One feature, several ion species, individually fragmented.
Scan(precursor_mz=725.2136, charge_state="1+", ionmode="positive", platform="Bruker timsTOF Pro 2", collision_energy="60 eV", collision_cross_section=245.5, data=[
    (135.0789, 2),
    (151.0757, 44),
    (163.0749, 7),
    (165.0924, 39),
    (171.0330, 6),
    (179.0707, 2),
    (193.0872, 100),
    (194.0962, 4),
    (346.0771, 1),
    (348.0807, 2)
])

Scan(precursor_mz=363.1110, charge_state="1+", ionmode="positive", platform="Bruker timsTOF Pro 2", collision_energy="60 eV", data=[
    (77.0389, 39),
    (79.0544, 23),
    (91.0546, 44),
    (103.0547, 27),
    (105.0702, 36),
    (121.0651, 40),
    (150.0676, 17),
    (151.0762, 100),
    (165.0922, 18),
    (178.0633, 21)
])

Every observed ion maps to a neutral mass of 362.1032 from 725.2136 as [2M+H]+; 362.1037 from 363.1110 as [M+H]+.
What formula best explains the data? C18H19ClN2O4
What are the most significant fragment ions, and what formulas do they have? from the [M+H]+ precursor, 151.0762 C9H11O2+; 121.0651 C8H9O+; 105.0702 C8H9+; 91.0546 C7H7+; 77.0389 C6H5+
Molecular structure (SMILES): COc1cc(CCC(=O)Nc2ccc(Cl)c(C(N)=O)c2)cc(OC)c1
